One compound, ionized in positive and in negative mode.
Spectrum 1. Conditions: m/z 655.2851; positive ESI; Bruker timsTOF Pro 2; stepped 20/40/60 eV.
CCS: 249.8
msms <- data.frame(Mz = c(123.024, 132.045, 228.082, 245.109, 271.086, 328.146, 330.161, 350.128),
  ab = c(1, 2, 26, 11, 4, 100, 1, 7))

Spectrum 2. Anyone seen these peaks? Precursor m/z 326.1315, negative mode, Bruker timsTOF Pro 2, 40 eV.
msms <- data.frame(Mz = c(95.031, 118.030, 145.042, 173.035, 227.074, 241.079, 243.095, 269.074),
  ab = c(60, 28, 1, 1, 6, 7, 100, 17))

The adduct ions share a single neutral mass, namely 327.1389 from 655.2851 as [2M+H]+, 327.1388 from 326.1315 as [M-H]-.
- Formula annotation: C18H18FN3O2
- Major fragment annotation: from the [2M+H]+ precursor, 328.146 C18H19FN3O2+; 245.109 C14H14FN2O+; 228.082 C14H11FNO+
- Which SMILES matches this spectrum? O=C(NCc1cccc(NC(=O)c2ccc(F)cc2)c1)NC1CC1
